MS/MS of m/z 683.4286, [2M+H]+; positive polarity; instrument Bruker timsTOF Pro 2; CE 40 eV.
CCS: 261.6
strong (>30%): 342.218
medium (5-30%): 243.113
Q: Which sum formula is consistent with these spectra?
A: C20H27N3O2
Q: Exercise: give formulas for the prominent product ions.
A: 342.218 C20H28N3O2+; 243.113 C14H15N2O2+
Q: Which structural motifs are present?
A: amide; aniline nitrogen; benzene ring; piperidine
Q: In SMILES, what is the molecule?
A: CC1CCCCN1C(=O)c1ccc(NCc2c(C)noc2C)c(C)c1
Q: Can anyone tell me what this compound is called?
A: N-[(3,5-dimethyl-1,2-oxazol-4-yl)methyl]-2-methyl-4-(2-methylpiperidine-1-carbonyl)aniline
